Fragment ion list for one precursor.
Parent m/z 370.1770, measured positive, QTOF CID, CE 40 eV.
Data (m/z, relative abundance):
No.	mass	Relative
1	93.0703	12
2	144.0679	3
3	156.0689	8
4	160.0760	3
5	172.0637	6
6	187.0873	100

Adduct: [M+H]+
Formula: C20H23N3O4
Groups: carboxylic acid; amide; methoxy; benzene ring; pyrazole
Smiles: C12(C(=O)NCc3ccn(-c4ccc(OC)cc4)n3)CCC(C(=O)O)(CC1)C2
